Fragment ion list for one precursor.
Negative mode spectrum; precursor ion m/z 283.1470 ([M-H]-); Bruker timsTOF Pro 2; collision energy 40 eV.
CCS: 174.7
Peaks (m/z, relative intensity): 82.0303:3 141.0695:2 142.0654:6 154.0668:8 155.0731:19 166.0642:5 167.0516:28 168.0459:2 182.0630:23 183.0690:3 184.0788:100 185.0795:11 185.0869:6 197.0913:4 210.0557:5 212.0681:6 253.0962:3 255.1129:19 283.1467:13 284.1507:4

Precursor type [M-H]-; M(neutral) = 283.1470 + 1.0073 = 284.1543 Da.
10 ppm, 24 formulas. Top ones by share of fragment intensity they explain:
C7H21FN8OS -0.1 ppm, 75%
C14H21FN2O3 +2.3 ppm, 81%
C8H22FN6O2P +5.9 ppm, 79%
C17H20N2O2 +6.3 ppm, 88%
C7H18F2N8O2 +7.7 ppm, 80%
We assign C17H20N2O2, which fits the MS/MS peaks best (+6.3 ppm; RDBE = 9).
Identify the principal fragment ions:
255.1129 C15H15N2O2-, loss of ethylene (C2H4)
184.0788 C12H10NO-, loss of C5H9NO
182.0630 C12H8NO-, loss of C5H11NO
167.0516 C12H7O-, loss of C5H12N2O
155.0731 C11H9N-, loss of C6H10NO2
Final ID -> CCN(CC)C(=O)c1cc(-c2ccccc2)c(C)[nH]c1=O | C17H20N2O2
